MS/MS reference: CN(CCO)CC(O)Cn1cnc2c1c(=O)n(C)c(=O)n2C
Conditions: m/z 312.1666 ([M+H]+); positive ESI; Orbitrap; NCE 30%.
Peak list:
114.091: 717; 132.102: 1000; 219.088: 267; 237.099: 518; 312.169: 312
